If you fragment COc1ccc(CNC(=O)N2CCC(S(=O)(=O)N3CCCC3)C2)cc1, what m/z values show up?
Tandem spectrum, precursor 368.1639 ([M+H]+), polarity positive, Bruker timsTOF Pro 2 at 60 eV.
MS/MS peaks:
(121.0652, 100) (77.0384, 12) (91.0546, 11) (124.1120, 10) (78.0464, 8) (70.0654, 7) (167.1176, 6) (82.0654, 5) (106.0414, 4) (134.0275, 3) (72.0812, 2)
Ion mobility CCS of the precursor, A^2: 187.6
